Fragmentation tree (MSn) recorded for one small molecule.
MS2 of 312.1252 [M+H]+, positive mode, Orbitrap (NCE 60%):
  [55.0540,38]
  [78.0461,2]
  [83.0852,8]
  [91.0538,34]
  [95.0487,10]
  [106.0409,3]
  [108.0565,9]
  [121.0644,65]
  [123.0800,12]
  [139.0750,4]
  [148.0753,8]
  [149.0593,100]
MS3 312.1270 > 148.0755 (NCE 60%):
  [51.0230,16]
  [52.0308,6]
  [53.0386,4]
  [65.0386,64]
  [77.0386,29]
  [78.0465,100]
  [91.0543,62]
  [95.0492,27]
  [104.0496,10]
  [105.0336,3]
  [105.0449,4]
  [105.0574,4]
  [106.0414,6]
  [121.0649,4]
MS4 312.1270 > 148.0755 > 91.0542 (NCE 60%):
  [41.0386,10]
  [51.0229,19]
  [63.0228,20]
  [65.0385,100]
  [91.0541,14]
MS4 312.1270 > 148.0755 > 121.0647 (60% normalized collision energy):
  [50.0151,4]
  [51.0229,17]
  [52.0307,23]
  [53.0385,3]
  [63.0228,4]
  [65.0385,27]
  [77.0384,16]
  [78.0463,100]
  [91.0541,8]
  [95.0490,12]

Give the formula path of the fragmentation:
C15H22NO4S+ -(C6H12O3S)-> C9H10NO+ -(C2H3NO)-> C7H7+
C15H22NO4S+ -(C6H12O3S)-> C9H10NO+ -(CHN)-> C8H9O+
{"formula": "C15H21NO4S", "smiles": "O(C)c1ccc(C(=O)NS(=O)(=O)C2CCCCC2)c(C)c1"}
